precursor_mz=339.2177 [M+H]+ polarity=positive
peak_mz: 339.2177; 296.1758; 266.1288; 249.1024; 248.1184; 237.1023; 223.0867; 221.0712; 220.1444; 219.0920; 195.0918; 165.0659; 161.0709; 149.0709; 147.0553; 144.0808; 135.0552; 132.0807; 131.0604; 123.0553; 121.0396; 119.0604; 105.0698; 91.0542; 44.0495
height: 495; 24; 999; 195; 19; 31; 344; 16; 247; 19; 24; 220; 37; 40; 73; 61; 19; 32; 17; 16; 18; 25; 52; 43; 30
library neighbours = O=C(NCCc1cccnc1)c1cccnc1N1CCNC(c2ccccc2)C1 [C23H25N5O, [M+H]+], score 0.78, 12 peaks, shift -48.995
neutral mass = 338.2107
formula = C20H26N4O
groups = amide, secondary amine, benzene ring, pyridine, piperazine
smiles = C(=O)(c1cccnc1N1CCNC(c2ccccc2)C1)N(CC)CC
name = N,N-DIETHYL-2-(3-PHENYLPIPERAZIN-1-YL)PYRIDINE-3-CARBOXAMIDE
instrument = Orbitrap ID-X
collision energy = stepped or merged NCE 20/30/60
